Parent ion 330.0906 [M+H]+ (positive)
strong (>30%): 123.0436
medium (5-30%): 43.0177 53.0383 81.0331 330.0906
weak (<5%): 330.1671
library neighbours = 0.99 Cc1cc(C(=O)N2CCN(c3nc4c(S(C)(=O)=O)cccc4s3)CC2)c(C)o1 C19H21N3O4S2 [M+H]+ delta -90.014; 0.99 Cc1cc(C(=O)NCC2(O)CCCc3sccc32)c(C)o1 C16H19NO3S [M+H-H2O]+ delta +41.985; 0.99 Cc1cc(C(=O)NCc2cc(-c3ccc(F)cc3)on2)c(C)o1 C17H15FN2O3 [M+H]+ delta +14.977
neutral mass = 329.0834
candidate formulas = C16H15N3O3S (-0.3 ppm), C9H15N9OS2 (-2.4 ppm), C11H15F4N3O2S (+3.7 ppm); 36 CHNOPSFCl formulas within 5 ppm
formula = C16H15N3O3S
fragments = 123.0436 C7H7O2+, 81.0331 C5H5O+, 53.0383 C4H5+
smiles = c1(-c2ccsc2)noc(C2CN(C(=O)c3cc(C)oc3C)C2)n1
instrument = Orbitrap ID-X
collision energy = NCE 15/20/60 merged
